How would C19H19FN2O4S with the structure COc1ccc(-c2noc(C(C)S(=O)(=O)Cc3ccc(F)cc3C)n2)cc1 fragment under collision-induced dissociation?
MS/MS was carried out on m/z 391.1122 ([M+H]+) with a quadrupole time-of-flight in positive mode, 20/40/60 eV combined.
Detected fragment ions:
strong (>30%): 123.061 [C8H8F+]
medium (5-30%): 103.055 [C8H7+] 151.092
weak (<5%): 77.039 [C6H5+] 149.072 194.098
CCS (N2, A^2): 181.2
